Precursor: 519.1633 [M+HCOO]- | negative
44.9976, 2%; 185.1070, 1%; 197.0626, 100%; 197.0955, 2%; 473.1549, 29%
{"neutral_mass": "474.1647", "formula": "C24H30N2O4S2", "smiles": "CC(C)(C)c1ccc(S(=O)(=O)C2CS(=O)(=O)CC2NCCc2c[nH]c3ccccc23)cc1", "instrument": "Orbitrap ID-X", "collision_energy": "15% (normalized)"}
